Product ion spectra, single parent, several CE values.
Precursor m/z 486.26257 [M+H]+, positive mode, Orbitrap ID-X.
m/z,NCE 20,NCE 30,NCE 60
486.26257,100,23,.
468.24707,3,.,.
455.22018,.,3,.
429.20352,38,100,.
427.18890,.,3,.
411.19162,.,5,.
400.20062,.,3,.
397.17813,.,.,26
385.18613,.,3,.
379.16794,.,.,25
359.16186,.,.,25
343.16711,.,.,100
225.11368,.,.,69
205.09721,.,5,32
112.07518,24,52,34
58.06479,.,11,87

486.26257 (C27H32N7O2+) dominates at low energy and 343.16711 (C20H19N6+) at high energy.
Q: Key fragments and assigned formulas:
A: 429.20352 C24H25N6O2+, 397.17813 C23H21N6O+, 343.16711 C20H19N6+, 225.11368 C13H13N4+, 205.09721 C11H13N2O2+, 58.06479 C3H8N+
Q: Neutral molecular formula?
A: C27H31N7O2
Q: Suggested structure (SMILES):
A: C=CC(=O)Nc1cc(Nc2nccc(-c3cn(C)c4ccccc34)n2)c(OC)cc1N(C)CCNC
